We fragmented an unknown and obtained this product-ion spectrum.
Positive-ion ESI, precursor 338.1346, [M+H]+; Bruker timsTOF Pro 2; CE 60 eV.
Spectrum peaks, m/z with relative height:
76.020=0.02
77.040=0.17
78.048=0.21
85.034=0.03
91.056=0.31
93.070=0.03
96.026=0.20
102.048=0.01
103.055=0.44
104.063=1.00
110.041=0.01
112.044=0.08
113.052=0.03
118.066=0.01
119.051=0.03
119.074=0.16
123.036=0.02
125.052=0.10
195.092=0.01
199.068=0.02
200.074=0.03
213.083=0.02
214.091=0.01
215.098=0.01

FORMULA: C16H20FN3O2S
SMILES: CC(C)NS(=O)(=O)Cc1ccc(CNc2ncccc2F)cc1
NAME: 1-(4-{[(3-fluoropyridin-2-yl)amino]methyl}phenyl)-N-(propan-2-yl)methanesulfonamide
